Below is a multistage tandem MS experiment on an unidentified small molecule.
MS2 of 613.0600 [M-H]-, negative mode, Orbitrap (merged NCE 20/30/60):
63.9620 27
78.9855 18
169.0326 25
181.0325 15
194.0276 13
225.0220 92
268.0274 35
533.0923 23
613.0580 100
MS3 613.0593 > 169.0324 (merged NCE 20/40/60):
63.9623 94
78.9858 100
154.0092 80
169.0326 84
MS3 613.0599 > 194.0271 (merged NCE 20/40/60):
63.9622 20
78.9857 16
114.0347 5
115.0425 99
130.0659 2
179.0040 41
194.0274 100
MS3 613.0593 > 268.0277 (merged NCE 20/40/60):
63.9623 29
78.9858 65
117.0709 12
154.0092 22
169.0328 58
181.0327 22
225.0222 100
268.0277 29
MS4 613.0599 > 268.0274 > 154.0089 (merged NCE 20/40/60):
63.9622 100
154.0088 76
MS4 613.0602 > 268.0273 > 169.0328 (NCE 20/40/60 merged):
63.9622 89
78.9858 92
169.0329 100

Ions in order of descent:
C29H23Cl2N2O7S- -(C21H14Cl2N2O5)-> C8H9O2S-
C29H23Cl2N2O7S- -(C18H13Cl2NO2)-> C11H10NO5S- -(C4H4NO3)-> C7H6O2S-
1. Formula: C29H24Cl2N2O7S
2. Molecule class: Amino acids, peptides, and analogues
3. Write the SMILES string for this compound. CS(=O)(=O)c1cccc(CC(NC(=O)c2c(Cl)cc3c(c2Cl)CCN(C(=O)c2ccc4ccoc4c2)C3)C(=O)O)c1
4. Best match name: Lifitegrast
